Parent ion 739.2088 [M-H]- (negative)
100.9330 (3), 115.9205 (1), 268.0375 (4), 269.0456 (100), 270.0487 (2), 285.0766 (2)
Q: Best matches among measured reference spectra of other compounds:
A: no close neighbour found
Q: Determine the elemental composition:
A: C33H40O19
Q: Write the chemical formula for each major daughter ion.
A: 269.0456 C15H9O5-; 268.0375 C15H8O5-
Q: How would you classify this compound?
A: Phenylpropanoids and polyketides / Flavonoids
Q: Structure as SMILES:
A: O1C(COC2OC(CO)C(O)C(O)C2O)C(O)C(O)C(OC2OC(C)C(O)C(O)C2O)C1Oc1cc(O)c2c(=O)cc(-c3ccc(O)cc3)oc2c1
Q: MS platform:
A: Orbitrap ID-X
Q: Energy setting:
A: NCE 60%
